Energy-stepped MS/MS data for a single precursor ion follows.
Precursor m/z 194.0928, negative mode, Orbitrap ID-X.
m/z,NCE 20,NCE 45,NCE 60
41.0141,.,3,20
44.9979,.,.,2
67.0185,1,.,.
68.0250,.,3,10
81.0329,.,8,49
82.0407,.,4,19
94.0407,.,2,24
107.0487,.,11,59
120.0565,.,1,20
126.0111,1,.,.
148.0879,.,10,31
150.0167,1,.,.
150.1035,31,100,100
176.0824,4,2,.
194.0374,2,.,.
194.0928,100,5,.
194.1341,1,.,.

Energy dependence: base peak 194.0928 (C9H12N3O2-) at low CE -> 150.1035 (C8H12N3-) at high CE.
Adduct	[M-H]-
Formula	C9H13N3O2
Smiles	O=C(O)C1CCC(c2ncn[nH]2)CC1
